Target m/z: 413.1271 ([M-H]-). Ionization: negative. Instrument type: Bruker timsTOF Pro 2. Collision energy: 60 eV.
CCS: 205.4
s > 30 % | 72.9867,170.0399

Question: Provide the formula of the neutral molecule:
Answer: C18H21F3N4O2S
Question: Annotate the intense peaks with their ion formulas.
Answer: 170.0399 C6H8N3OS-
Question: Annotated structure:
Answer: CC(C)(CNC(=O)Nc1nnc(C2CCCO2)s1)c1ccc(C(F)(F)F)cc1
